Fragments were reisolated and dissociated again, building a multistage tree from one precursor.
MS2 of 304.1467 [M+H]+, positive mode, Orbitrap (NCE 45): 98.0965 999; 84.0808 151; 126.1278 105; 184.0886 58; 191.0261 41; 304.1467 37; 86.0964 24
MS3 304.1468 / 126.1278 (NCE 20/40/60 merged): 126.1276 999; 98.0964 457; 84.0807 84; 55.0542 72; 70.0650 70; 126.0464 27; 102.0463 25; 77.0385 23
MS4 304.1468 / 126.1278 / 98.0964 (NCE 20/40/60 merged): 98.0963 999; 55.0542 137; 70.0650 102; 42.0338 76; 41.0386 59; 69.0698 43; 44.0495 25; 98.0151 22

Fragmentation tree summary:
C18H23ClNO+, minus C10H7ClO gives C8H16N+, minus C2H4 gives C6H12N+
FORMULA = C18H22ClNO
SMILES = c1cccc2c(Cl)ccc(OCCCN3CCCCC3)c12
